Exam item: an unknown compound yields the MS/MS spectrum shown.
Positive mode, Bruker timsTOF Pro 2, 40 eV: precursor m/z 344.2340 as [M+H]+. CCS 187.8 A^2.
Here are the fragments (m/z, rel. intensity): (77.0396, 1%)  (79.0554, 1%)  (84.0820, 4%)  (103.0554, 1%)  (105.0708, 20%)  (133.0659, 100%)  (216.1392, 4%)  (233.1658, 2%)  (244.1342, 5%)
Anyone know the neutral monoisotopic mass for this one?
343.2260
Assign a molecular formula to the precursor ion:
C20H30N3O2+
The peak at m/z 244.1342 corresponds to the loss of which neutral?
C5H12N2
Molecular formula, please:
C20H29N3O2
Sum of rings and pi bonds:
8
What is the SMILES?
Cc1cc(C)cc(C(=O)N2CCCC(C(=O)N3CCCC(N)C3)C2)c1
Any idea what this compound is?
(3R)-1-[1-(3,5-dimethylbenzoyl)piperidine-3-carbonyl]piperidin-3-amine
